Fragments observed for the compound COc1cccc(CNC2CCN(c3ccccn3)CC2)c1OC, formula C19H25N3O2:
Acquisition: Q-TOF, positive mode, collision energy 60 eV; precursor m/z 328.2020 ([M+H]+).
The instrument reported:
65.0389 5
77.0387 8
78.0342 12
91.0544 59
107.0608 24
133.0763 5
135.0445 97
136.0521 100
